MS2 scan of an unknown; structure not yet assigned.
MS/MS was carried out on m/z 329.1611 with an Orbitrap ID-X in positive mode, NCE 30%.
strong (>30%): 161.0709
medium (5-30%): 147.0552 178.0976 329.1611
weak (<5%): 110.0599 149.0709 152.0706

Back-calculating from [M+H]+, 329.1611 - 1.0073 yields a neutral mass of 328.1538 Da.
Only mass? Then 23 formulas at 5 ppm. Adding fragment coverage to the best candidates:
C17H20N4O3 +0.9 ppm, 100%
C14H21FN4O4 -2.6 ppm, 100%
C11H21N8O2P +4.0 ppm, 100%
Tie-break: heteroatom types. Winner C17H20N4O3 (+0.9 ppm, RDBE 10); runner-up C14H21FN4O4 needs more element kinds.
The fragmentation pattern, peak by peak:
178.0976 C9H12N3O+, loss of C8H9NO2
161.0709 C9H9N2O+, loss of C8H12N2O2
149.0709 C8H9N2O+, loss of C9H12N2O2
147.0552 C8H7N2O+, loss of C9H14N2O2
Pieces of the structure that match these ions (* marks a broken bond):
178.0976 *NCc1ccc(-c2ccnn2C)o1
161.0709 *Cc1ccc(-c2ccnn2C)o1
149.0709 *c1ccc(-c2ccnn2C)o1
147.0552 *c1ccc(-c2ccnn2C)o1
Best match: c1cc(-c2ccc(CNC(=O)CCc3c(C)noc3C)o2)n(C)n1 [C17H20N4O3]
